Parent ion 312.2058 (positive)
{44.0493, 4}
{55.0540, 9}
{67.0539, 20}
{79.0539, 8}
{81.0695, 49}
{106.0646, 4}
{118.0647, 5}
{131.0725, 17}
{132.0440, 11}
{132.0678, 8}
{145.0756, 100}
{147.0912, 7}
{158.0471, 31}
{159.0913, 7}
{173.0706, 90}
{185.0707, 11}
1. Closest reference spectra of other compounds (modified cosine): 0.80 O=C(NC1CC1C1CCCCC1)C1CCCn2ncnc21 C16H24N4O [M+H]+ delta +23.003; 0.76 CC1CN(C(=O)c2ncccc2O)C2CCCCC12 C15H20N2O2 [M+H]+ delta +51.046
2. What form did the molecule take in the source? [M+H]+
3. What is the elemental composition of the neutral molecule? C19H25N3O
4. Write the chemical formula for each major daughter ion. 185.0707 C11H9N2O+; 173.0706 C10H9N2O+; 158.0471 C9H6N2O+; 145.0756 C9H9N2+; 131.0725 C9H9N+; 81.0695 C6H9+; 67.0539 C5H7+; 55.0540 C4H7+
5. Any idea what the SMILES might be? Cn1ccc2ccc(NC(=O)N3CC4CCCCCCC43)cc21
6. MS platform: Orbitrap ID-X
7. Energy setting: NCE 60%
